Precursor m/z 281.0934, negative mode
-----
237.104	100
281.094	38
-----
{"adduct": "[M-H]-", "formula": "C16H14N2O3", "fragments": "237.104 C15H13N2O-", "rdbe": "11", "smiles": "O=C(O)c1ccc2c(c1)CN(C(=O)c1cccnc1)CC2", "instrument": "Bruker timsTOF Pro 2", "collision_energy": "stepped 20/40/60 eV", "ccs": "174.8"}
